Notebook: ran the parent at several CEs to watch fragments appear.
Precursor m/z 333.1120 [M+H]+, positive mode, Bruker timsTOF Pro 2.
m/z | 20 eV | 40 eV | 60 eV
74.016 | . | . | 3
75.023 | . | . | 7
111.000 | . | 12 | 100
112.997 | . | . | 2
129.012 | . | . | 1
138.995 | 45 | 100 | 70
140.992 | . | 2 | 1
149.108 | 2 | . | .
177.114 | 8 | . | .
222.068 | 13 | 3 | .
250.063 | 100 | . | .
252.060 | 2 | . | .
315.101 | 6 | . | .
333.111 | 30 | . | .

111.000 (C6H4Cl+) becomes the base peak at high energy, while 250.063 (C13H13ClNO2+) holds that role at low energy.
Chemical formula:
C16H17ClN4O2
Output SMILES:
O=C(Nc1cn[nH]c1)C1CCCN(C(=O)c2ccc(Cl)cc2)C1
